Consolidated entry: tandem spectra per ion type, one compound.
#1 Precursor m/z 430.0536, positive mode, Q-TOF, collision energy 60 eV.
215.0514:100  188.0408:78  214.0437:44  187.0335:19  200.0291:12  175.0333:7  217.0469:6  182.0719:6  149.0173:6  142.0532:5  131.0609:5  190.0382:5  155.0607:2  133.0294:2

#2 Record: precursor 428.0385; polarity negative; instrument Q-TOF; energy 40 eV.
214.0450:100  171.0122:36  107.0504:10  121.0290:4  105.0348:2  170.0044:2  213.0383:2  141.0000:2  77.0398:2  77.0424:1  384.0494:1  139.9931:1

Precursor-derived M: 429.0463 from 430.0536 as [M+H]+; 429.0458 from 428.0385 as [M-H]-.
Question: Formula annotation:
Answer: C19H15N3O5S2
Question: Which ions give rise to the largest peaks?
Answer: from the [M-H]- precursor, 214.0450 C11H8N3S-; 171.0122 C7H7O3S-; 121.0290 C7H5O2-; 107.0504 C7H7O-
Question: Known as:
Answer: 3-[(4-{imidazo[2,1-b][1,3]thiazol-6-yl}phenyl)sulfamoyl]-4-methoxybenzoic acid
Question: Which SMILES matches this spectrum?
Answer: c1(NS(=O)(=O)c2cc(C(=O)O)ccc2OC)ccc(-c2cn3ccsc3n2)cc1
